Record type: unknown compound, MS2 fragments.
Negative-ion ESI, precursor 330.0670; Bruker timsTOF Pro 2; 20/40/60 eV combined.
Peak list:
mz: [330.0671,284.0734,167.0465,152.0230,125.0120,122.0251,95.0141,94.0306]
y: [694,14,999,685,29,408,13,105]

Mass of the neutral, [M-H]- basis: 330.0670 + 1.0073 = 331.0743 Da
Mass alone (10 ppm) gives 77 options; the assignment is C14H13N5O3S, error +1.1 ppm, RDBE 11.
Can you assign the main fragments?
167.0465 C7H7N2O3-, loss of C7H5N3S
122.0251 C6H4NO2-, loss of C8H8N4OS
94.0306 C5H4NO-, loss of C9H8N4O2S
We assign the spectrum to 3-methoxy-4-nitro-N-{[3-(thiophen-2-yl)-1H-1,2,4-triazol-5-yl]methyl}aniline, formula C14H13N5O3S, SMILES c1([N+](=O)[O-])ccc(NCc2nc(-c3cccs3)n[nH]2)cc1OC.
